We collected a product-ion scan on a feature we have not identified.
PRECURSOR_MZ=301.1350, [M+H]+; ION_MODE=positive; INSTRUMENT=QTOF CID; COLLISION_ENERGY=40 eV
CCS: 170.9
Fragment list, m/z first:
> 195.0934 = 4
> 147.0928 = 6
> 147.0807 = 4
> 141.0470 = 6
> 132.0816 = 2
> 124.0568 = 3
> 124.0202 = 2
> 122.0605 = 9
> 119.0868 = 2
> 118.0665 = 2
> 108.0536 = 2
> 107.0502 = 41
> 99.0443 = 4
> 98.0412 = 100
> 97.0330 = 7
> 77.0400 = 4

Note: [M+H]+ assumed; M = 301.1350 - 1.0073 = 300.1277 Da.
Mass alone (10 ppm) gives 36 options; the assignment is C17H17FN2O2, error +1.1 ppm, RDBE 10.
Fragments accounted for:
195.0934 C10H12FN2O+, loss of C7H6O
147.0807 C10H11O+, loss of C7H7FN2O
141.0470 C6H6FN2O+, loss of C11H12O
122.0605 C7H8NO+, loss of C10H10FNO
98.0412 C5H5FN+, loss of C12H13NO2
97.0330 C5H4FN+, loss of C12H14NO2
Substructure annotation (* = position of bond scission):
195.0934 *N(CC1CC1)C(=O)c1ccncc1F
141.0470 *N(*)C(=O)c1ccncc1F
122.0605 *N(*)Cc1ccc(O)cc1
98.0412 *c1ccncc1F
Structure: O=C(c1ccncc1F)N(Cc1ccc(O)cc1)CC1CC1 (C17H17FN2O2).
